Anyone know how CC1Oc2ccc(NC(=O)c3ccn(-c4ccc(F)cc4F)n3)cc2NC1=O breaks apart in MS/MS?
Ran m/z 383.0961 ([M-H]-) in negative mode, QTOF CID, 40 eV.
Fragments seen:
**above 30% of base peak** 159.037 [C9H4FN2-]
**5-30%** 152.031; 175.052; 179.043 [C9H5F2N2-]; 203.047 [C10H7N2O3-]; 327.071 [C16H9F2N4O2-]; 355.102 [C18H13F2N4O2-]; 383.096 [C19H13F2N4O3-]
**below 5%** 128.032; 139.031; 265.077; 293.061; 313.066; 329.085 [C19H10FN4O-]; 355.066 [C17H9F2N4O3-]
